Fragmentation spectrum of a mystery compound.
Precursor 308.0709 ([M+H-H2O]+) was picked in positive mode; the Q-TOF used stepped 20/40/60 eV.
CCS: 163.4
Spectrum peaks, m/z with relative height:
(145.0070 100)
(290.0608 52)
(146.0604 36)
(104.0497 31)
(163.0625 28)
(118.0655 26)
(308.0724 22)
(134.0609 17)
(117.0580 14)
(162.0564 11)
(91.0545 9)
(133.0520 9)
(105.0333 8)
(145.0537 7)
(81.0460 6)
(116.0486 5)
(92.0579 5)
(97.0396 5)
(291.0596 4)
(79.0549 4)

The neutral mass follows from [M+H-H2O]+ as 308.0709 + 17.0033 = 325.0742 Da.
Note: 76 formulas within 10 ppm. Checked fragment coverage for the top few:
C12H13FN5O3P +0.6 ppm, 97%
C10H16FN3O6S -0.6 ppm, 97%
C13H15N3O5S +2.9 ppm, 97%
C9H14F2N5O4P -2.9 ppm, 97%
Fragment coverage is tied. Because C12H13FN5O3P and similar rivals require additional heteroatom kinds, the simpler C13H15N3O5S is chosen (+2.9 ppm; RDBE 8).
Which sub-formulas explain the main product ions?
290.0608 C13H12N3O3S+, loss of water (H2O)
163.0625 C9H9NO2+, loss of C4H5N2O2S
146.0604 C9H8NO+, loss of C4H6N2O3S
145.0070 C4H5N2O2S+, loss of C9H9NO2
104.0497 C7H6N+, loss of C6H8N2O4S
Likely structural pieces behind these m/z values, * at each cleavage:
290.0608 *CCN(c1ccccc1C(*)=O)S(=O)(=O)c1cn[nH]c1C
145.0070 *S(=O)(=O)c1cn[nH]c1C
Output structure Cc1[nH]ncc1S(=O)(=O)N(CCO)c1ccccc1C(=O)O, formula C13H15N3O5S.
